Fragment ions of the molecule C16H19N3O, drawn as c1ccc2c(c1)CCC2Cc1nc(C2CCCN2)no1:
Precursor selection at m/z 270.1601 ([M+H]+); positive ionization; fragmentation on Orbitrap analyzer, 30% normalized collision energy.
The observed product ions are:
70.0648  100
99.0914  5
101.1071  37
142.0650  9
144.0807  5
170.0599  30
184.0756  22
270.1605  18
